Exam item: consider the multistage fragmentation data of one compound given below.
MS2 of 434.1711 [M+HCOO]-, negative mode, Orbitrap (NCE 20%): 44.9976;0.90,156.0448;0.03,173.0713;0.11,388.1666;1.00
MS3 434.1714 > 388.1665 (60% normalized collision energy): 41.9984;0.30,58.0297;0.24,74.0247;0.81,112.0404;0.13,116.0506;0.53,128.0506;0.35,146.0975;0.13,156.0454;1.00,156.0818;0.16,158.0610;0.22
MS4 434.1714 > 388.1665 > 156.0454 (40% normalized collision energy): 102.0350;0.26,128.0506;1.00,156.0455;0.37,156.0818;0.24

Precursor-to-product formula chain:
C24H24N3O5- -(CH2O2)-> C23H22N3O3- -(C13H16N2O2)-> C10H6NO-
{"formula": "C23H23N3O3", "smiles": "O=C1COCC(CC2CN(C(=O)Cn3ccc4ccccc43)c3ccccc32)N1"}
